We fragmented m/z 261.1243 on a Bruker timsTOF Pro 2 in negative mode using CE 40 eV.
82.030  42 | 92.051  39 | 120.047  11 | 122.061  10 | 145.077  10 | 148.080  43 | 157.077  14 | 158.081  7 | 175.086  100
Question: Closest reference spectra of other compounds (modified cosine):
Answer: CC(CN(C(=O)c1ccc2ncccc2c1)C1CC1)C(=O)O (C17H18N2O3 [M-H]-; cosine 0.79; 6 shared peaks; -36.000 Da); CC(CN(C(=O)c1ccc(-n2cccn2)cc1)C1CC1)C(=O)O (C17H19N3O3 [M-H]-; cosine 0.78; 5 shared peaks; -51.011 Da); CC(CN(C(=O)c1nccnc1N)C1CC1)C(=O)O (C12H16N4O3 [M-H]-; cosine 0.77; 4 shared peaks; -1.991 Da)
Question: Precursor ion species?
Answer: [M-H]-
Question: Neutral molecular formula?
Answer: C14H18N2O3
Question: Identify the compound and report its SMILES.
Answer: Cc1cccc(C(=O)N(CC(C)C(=O)O)C2CC2)n1
